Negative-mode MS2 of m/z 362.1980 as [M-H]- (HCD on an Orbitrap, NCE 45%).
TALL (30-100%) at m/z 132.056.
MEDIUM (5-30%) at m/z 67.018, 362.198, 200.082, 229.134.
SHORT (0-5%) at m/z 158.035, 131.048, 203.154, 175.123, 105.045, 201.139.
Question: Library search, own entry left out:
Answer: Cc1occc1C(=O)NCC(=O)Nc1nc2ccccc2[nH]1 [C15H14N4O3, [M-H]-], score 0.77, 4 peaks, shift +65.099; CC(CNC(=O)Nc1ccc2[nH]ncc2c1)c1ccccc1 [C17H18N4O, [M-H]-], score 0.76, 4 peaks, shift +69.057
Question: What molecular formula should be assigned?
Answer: C21H25N5O
Question: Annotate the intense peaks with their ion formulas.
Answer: 229.134 C14H17N2O-, 200.082 C11H10N3O-, 158.035 C8H4N3O-, 132.056 C7H6N3-, 67.018 C4H3O-
Question: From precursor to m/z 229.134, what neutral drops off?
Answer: C7H7N3
Question: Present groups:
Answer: amide; benzene ring; imidazole; pyrazole
Question: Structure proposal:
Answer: O=C(Nc1ccc2[nH]ncc2c1)C1CCn2c(cnc2C2CCCCC2)C1
